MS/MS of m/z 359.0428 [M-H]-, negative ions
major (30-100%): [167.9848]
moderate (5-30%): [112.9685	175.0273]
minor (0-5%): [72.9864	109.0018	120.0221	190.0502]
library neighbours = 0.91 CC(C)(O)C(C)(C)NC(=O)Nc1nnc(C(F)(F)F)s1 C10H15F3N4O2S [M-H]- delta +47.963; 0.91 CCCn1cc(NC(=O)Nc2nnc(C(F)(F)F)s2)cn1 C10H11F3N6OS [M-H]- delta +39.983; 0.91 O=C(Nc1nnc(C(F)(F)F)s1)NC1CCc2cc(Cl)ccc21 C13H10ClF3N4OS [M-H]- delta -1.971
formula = C13H11F3N4O3S
precursor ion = C13H10F3N4O3S-
smiles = COc1ccc(C(=O)NCC(=O)Nc2nnc(C(F)(F)F)s2)cc1
instrument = Bruker timsTOF Pro 2
collision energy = 40 eV
ccs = 180.9
